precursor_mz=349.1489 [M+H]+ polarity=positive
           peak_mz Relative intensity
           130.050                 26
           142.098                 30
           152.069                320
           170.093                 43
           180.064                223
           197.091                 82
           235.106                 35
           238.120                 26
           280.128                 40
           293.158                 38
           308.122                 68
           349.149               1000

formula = C14H19F3N4O3
fragments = 293.158 C12H20F3N4O+; 235.106 C10H14F3N2O+; 180.064 C7H9F3NO+; 152.069 C6H9F3N+; 142.098 C6H12N3O+
name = 3-methyl-5-[({1-[1-(2,2,2-trifluoroethyl)pyrrolidine-3-carbonyl]azetidin-3-yl}oxy)methyl]-1,2,4-oxadiazole
smiles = Cc1noc(COC2CN(C(=O)C3CCN(CC(F)(F)F)C3)C2)n1
instrument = Bruker timsTOF Pro 2
collision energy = 20 eV
ccs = 177.2
